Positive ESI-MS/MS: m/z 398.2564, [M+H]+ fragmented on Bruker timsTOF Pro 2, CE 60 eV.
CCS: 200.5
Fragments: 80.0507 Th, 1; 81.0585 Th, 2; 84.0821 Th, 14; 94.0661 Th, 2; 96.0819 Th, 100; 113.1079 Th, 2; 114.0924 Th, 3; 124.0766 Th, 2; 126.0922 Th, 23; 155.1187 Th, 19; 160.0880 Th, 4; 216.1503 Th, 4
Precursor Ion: C22H32N5O2+
Fragments: 155.1187 C8H15N2O+; 126.0922 C7H12NO+; 96.0819 C6H10N+
Formula: C22H31N5O2
Smiles: CC(=O)NC1CCCN(CC(=O)Nc2cc(C(C)(C)C)nn2-c2ccccc2)C1
